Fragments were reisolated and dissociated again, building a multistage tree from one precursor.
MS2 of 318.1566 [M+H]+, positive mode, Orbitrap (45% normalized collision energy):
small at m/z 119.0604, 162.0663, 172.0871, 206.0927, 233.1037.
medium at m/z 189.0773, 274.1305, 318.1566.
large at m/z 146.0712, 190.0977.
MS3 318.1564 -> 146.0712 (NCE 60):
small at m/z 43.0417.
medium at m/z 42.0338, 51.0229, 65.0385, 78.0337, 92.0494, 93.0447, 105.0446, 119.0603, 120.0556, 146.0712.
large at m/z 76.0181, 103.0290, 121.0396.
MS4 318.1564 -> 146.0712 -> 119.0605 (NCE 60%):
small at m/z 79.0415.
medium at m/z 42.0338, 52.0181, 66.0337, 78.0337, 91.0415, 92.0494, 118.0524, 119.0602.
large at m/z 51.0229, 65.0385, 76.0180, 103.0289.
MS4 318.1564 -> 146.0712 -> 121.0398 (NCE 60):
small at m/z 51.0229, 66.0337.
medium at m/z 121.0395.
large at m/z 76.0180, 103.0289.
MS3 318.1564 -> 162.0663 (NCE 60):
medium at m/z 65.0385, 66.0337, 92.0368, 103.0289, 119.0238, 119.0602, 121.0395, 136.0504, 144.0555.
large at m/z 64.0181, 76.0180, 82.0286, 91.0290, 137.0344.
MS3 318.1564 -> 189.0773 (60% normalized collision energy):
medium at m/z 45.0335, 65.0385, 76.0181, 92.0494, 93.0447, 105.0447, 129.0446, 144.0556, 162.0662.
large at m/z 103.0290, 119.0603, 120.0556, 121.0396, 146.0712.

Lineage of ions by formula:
C15H20N5O3+ -(C6H11NO2)-> C9H9N4O+
Give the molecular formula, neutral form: C15H19N5O3. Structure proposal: CC(C)NC(=O)c1nc(-c2ccnc(N3CCOCC3)c2)no1. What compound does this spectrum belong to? 3-[2-(MORPHOLIN-4-YL)PYRIDIN-4-YL]-N-(PROPAN-2-YL)-1,2,4-OXADIAZOLE-5-CARBOXAMIDE.
